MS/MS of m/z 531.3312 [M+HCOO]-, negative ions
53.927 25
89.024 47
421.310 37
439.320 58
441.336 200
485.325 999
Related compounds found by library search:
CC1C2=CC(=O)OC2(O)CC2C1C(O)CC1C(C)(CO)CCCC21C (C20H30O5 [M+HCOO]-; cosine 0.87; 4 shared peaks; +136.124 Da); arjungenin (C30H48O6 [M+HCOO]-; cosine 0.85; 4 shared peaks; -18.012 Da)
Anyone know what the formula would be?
C30H46O5
Class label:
Lipids and lipid-like molecules > Prenol lipids
What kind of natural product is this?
Terpenoids > Triterpenoids > Lupane triterpenoids
List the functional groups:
carboxylic acid; alcohol; steroid-type tetracycle
Structure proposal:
C=C(C)C1CCC2(C(=O)O)CCC3(C(=O)O)C(CCC4C5(C)CCC(O)C(C)(C)C5CCC43C)C12
MS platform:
Orbitrap ID-X
Collision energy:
merged NCE 20/60
